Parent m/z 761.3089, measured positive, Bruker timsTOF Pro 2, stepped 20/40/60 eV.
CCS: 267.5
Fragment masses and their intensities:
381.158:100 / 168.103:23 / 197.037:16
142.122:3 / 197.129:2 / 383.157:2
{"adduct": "[2M+H]+", "formula": "C19H25ClN2O4", "groups": "urea, benzene ring, pyrrolidine, aryl chloride", "smiles": "O=C(NCc1cc(Cl)c2c(c1)OCCCO2)N1CCC2(CCOCC2)C1", "name": "N-[(9-chloro-3,4-dihydro-2H-1,5-benzodioxepin-7-yl)methyl]-8-oxa-2-azaspiro[4.5]decane-2-carboxamide"}
